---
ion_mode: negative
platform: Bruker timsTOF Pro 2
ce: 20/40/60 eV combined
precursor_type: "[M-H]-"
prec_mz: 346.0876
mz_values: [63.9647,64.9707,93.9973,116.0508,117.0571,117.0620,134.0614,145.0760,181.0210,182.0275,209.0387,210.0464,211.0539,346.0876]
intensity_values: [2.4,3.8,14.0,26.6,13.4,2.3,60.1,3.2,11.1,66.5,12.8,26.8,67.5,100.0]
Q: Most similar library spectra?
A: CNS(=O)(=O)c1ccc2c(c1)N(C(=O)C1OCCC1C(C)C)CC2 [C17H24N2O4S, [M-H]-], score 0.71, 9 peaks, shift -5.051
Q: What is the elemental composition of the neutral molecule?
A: C16H17N3O4S
Q: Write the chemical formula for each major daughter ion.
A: 211.0539 C9H11N2O2S-, 182.0275 C8H8NO2S-, 134.0614 C8H8NO-
Q: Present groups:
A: aniline nitrogen; nitro; sulfonamide; benzene ring
Q: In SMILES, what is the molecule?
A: CNS(=O)(=O)c1ccc2c(c1)N(Cc1ccccc1[N+](=O)[O-])CC2
